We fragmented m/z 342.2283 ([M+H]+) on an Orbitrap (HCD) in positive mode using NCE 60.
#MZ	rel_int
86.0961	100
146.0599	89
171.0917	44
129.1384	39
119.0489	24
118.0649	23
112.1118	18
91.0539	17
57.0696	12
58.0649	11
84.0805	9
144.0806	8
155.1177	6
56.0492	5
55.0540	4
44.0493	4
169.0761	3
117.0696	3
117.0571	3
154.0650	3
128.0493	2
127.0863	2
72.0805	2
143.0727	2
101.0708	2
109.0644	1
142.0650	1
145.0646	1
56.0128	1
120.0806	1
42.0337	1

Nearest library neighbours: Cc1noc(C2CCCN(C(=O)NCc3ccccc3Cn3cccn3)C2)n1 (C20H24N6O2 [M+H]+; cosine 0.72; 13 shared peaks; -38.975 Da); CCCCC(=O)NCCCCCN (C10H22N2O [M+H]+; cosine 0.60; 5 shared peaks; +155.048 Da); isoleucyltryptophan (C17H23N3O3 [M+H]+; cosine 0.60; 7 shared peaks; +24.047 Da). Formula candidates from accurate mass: C19H35NS2 (-0.2 ppm), C11H31N7O3S (+0.3 ppm), C15H32FNO6 (-1.0 ppm), C19H27N5O (-1.6 ppm), C16H33F2NO2S (+3.0 ppm); 10 CHNOPSFCl formulas within 5 ppm. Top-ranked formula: C19H27N5O. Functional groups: secondary amine; urea; benzene ring; pyrazole. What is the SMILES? CC1(C)CN(C(=O)NCc2ccccc2Cn2cccn2)CCCN1.
